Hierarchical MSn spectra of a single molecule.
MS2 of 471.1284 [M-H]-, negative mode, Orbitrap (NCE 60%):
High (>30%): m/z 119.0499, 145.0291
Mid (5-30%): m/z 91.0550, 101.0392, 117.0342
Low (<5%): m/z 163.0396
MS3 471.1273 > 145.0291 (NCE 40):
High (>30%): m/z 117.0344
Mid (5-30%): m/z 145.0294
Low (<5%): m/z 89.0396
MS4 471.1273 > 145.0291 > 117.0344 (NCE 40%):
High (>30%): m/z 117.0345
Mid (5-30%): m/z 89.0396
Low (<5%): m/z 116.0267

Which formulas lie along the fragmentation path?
C24H23O10- -(C15H18O8)-> C9H5O2- -(CO)-> C8H5O-
- Neutral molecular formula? C24H24O10
- Candidate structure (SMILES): O=C(C=Cc1ccc(O)cc1)OCC1OC(OC(=Cc2ccccc2)C(=O)O)C(O)C(O)C1O
